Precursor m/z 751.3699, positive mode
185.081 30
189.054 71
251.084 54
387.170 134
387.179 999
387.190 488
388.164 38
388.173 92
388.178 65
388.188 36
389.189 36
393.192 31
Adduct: [2M+Na]+
Formula: C21H24N4O2
Fragments: 387.179 C21H24N4NaO2+
Smiles: Cc1ccc(C(=O)N2CCC(NC(=O)c3cnc(C4CC4)nc3)CC2)cc1
Instrument: Bruker timsTOF Pro 2
Collision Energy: 60 eV
Ccs: 281.4
